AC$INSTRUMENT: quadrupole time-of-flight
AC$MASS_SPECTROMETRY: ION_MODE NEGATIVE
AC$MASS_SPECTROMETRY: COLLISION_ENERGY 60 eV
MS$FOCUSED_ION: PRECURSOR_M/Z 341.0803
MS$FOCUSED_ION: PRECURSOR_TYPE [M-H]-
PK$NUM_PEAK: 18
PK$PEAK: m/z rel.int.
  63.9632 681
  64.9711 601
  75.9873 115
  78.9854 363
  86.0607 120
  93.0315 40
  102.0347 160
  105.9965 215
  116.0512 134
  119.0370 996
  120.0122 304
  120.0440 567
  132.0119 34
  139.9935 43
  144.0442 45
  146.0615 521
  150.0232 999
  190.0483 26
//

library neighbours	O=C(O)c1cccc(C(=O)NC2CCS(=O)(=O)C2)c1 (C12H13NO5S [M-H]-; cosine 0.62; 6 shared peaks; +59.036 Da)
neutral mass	342.0886
formula	C14H18N2O6S
groups	carboxylic acid, amide, sulfonamide, benzene ring, morpholine
smiles	N(CCS(=O)(=O)N1CCOCC1)C(=O)c1ccc(C(=O)O)cc1
